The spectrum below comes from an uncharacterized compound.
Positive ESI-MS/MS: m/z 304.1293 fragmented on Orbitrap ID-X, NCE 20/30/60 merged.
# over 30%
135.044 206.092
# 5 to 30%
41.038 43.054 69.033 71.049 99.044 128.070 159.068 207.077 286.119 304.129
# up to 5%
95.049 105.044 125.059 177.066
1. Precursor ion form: [M+H]+
2. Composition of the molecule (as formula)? C15H17N3O4
3. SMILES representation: COc1ccc(-c2nc(CNC(=O)C3CCOC3)no2)cc1
4. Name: N-{[5-(4-METHOXYPHENYL)-1,2,4-OXADIAZOL-3-YL]METHYL}OXOLANE-3-CARBOXAMIDE
